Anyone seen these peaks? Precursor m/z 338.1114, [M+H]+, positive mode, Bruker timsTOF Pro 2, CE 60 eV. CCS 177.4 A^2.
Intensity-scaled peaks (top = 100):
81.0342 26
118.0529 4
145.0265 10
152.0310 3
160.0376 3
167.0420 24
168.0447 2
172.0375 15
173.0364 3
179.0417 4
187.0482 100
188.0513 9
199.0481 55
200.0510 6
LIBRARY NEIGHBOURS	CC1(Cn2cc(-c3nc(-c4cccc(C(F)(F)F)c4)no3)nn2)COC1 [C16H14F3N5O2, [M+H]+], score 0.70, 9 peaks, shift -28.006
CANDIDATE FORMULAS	C16H14F3N3O2 (+0.9 ppm), C9H14F3N9S (-1.1 ppm), C10H16F5N3O4 (-5.9 ppm); 73 CHNOPSFCl formulas within 10 ppm
FORMULA	C16H14F3N3O2
SMILES	CN(Cc1nc2cc(C(F)(F)F)ccc2[nH]1)C(=O)Cc1ccoc1
NAME	2-(furan-3-yl)-N-methyl-N-{[5-(trifluoromethyl)-1H-1,3-benzodiazol-2-yl]methyl}acetamide
